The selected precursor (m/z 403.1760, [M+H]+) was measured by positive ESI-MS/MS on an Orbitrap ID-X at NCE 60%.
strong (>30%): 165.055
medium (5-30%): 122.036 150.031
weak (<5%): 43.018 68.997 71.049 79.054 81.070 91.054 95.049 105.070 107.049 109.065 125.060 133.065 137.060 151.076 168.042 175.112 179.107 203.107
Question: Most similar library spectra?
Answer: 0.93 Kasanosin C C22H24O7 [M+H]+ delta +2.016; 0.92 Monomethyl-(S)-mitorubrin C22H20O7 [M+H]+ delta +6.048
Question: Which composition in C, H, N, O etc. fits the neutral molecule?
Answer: C22H26O7
Question: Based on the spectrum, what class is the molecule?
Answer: Azaphilones
Question: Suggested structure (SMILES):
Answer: CCCC1=CC2=C(CO1)C(=O)C(C)(O)C(OC(=O)c1c(C)cc(OC)cc1O)C2
